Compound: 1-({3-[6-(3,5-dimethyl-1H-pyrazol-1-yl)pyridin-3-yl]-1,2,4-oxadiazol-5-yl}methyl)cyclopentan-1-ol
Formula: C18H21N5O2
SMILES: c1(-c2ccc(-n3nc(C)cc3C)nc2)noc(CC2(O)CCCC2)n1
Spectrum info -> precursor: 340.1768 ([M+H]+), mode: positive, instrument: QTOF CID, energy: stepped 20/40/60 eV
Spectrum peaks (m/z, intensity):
strong (>30%): 199.0983 228.1249 340.1778
medium (5-30%): 105.0454 132.0564 156.0685 158.0714 171.0666 187.0983 214.1093 215.0931 256.1195
weak (<5%): 201.1131
Ion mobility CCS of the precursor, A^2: 190.4
